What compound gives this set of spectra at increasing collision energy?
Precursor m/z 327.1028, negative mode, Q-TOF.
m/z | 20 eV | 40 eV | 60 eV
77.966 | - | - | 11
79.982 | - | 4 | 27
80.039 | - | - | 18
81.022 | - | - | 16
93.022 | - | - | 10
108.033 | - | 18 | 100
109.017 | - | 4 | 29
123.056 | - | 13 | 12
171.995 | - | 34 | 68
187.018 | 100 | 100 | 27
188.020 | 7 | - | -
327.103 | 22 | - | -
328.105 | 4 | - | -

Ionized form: [M-H]-
Which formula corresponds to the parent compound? C14H20N2O5S
So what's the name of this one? 2-[1-(5-methoxypyridine-3-sulfonamido)cyclohexyl]acetic acid
Structure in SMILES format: c1ncc(OC)cc1S(=O)(=O)NC1(CC(=O)O)CCCCC1
